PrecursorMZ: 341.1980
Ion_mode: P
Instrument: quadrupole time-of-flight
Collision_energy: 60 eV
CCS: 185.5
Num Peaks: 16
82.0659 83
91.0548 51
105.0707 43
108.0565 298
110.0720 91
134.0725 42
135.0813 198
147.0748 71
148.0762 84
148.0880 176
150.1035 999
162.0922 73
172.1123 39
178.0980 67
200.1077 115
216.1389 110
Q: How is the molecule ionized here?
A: [M+H]+
Q: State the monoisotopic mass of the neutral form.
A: 340.1899
Q: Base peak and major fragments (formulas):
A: 200.1077 C13H14NO+, 150.1035 C8H12N3+, 148.0880 C8H10N3+, 135.0813 C9H11O+, 108.0565 C5H6N3+
Q: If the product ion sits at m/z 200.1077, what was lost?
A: C6H11N3O
Q: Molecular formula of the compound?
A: C19H24N4O2
Q: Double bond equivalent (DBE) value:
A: 10
Q: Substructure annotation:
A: lactam; methoxy; tertiary amine; benzene ring; pyrazole
Q: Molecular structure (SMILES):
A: COc1ccc2c(c1)CN(C1CCCN(c3cnn(C)c3)C1=O)CC2
